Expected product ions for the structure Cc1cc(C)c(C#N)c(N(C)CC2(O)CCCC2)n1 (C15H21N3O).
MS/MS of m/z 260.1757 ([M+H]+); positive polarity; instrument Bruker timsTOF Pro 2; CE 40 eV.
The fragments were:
mz,intensity,formula
77.0399,5,
79.0554,20,C6H7+
81.0713,27,C6H9+
131.0611,7,C8H7N2+
133.0769,11,C8H9N2+
135.0923,19,C8H11N2+
147.0820,37,
159.0923,7,C10H11N2+
160.0893,14,C9H10N3+
162.1031,100,C9H12N3+
173.1074,5,C11H13N2+
174.1030,59,C10H12N3+
198.1042,9,C12H12N3+
199.1133,5,
212.1205,5,C13H14N3+
226.1353,11,C14H16N3+
CCS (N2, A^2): 161.5
